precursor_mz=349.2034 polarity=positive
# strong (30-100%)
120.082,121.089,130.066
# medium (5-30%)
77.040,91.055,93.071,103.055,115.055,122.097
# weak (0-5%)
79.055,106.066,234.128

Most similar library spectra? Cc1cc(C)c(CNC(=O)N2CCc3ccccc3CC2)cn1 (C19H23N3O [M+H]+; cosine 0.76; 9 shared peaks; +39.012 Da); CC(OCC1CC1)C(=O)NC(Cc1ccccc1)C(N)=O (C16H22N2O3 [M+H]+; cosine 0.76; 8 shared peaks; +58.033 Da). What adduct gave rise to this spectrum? [M+H]+. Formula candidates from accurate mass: C21H24N4O (+3.2 ppm), C17H29FO6 (+3.8 ppm), C18H28N4OS (-6.5 ppm); 33 CHNOPSFCl formulas within 10 ppm. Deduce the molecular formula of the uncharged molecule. C21H24N4O. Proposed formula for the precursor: C21H25N4O+. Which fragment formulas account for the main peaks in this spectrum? 130.066 C9H8N+, 122.097 C8H12N+, 121.089 C8H11N+, 120.082 C8H10N+, 93.071 C7H9+. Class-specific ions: 91.055 = benzyl/tropylium; 77.040 = phenyl. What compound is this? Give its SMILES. n1nc(C2Cc3ccccc3CN2Cc2cc(C)cc(C)n2)oc1CC. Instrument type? Bruker timsTOF Pro 2. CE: 60 eV. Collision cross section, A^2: 185.4.
